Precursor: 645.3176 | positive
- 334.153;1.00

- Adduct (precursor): [2M+Na]+
- Neutral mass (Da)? 311.1634
- Neutral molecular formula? C18H21N3O2
- Which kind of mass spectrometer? Bruker timsTOF Pro 2
- Energy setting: 20 eV
- CCS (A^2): 261.5
